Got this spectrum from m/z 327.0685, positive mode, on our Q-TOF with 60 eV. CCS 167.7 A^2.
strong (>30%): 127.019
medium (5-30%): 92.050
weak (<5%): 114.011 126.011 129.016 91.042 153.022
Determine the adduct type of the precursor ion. [M+H]+
Neutral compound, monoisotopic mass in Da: 326.0604
Candidate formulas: C8H18ClF2N2O5P (+0.7 ppm), C16H8F2N4O2 (-0.9 ppm), C13H15ClN4O2S (+2.5 ppm), C14H10N6O2S (+8.1 ppm); 96 CHNOPSFCl formulas within 10 ppm
Which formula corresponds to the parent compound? C13H15ClN4O2S
What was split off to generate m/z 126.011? C7H11N3O2S
Proper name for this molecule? 3-{[(3-chloropyridin-4-yl)methyl]sulfanyl}-4-[(oxolan-2-yl)methyl]-4,5-dihydro-1H-1,2,4-triazol-5-one
Connectivity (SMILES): O=c1[nH]nc(SCc2ccncc2Cl)n1CC1CCCO1
